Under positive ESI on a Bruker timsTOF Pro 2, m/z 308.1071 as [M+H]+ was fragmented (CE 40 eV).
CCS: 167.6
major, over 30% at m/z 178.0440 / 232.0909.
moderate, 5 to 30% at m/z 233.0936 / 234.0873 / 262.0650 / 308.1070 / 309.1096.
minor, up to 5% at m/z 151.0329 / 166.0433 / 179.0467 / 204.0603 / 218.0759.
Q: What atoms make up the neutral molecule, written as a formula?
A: C14H17N3O3S
Q: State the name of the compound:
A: 3-(methoxymethyl)-1-{7-methylthieno[3,2-d]pyrimidin-4-yl}pyrrolidine-3-carboxylic acid
Q: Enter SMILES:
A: c1(N2CCC(COC)(C(=O)O)C2)ncnc2c(C)csc12
